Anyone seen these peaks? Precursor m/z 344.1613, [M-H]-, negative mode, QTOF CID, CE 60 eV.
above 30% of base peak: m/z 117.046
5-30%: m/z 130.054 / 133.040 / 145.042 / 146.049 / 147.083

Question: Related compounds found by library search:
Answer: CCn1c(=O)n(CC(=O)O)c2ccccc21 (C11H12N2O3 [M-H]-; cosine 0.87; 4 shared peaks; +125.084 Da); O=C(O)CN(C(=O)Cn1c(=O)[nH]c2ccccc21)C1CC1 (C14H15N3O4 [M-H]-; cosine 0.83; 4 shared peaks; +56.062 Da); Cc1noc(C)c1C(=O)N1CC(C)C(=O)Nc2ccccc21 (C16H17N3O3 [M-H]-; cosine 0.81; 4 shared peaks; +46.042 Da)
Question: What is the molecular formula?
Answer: C18H23N3O4
Question: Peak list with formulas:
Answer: 145.042 C8H5N2O-; 130.054 C8H6N2-; 117.046 C7H5N2-
Question: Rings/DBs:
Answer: 9
Question: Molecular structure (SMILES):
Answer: COC(=O)CN(CC(=O)N1CC(=O)Nc2ccccc21)C1CCCC1
